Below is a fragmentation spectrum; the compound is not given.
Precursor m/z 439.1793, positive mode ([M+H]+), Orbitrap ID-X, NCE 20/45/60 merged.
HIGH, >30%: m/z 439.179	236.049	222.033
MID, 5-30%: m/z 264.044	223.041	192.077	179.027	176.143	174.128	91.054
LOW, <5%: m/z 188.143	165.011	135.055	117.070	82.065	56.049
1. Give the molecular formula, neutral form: C23H26N4O3S
2. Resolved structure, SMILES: C1CC(Cc2ccccc2)CCN1C(=O)CSc1ccnc2c1c(=O)n(C)c(=O)n2C
